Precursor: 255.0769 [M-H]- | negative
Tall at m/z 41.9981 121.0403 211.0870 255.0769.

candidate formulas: C11H16ClF3O (0.0 ppm), C9H13ClN6O (+0.9 ppm), C14H12N2O3 (-2.4 ppm); 11 CHNOPSFCl formulas within 5 ppm
formula: C14H12N2O3
diagnostic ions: 41.9981 = cyanate
rdbe: 10
smiles: O=C(O)c1cccc(CNC(=O)c2ccccn2)c1
instrument: Orbitrap ID-X
collision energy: stepped or merged NCE 20/30/60
